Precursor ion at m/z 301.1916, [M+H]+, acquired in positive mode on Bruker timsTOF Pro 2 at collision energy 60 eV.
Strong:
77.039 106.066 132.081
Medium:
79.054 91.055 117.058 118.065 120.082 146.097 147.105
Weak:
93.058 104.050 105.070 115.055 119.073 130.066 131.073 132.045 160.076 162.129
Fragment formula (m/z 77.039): C6H5+
What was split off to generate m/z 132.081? C9H15NO2
Notable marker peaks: 91.055 = benzyl/tropylium, 77.039 = phenyl
What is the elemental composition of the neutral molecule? C18H24N2O2
Structure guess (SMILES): CCC(C)c1ccccc1N1CC(C(=O)NC2CC2)CC1=O
